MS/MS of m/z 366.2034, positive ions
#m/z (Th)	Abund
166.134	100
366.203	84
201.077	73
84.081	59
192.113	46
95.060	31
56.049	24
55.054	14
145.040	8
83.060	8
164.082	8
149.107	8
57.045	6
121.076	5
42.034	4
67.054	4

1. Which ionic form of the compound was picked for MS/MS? [M+H]+
2. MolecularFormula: C19H23N7O
3. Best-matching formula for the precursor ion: C19H24N7O+
4. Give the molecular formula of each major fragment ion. 201.077 C10H9N4O+; 192.113 C10H14N3O+; 166.134 C9H16N3+; 145.040 C8H5N2O+; 95.060 C5H7N2+; 84.081 C5H10N+; 56.049 C3H6N+; 55.054 C4H7+
5. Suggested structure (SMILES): Cc1[nH]ncc1C1CCN(C(=O)Nc2cccc(-c3ncn(C)n3)c2)CC1
6. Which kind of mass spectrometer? Orbitrap ID-X
7. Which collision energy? NCE 15/20/30/60 merged
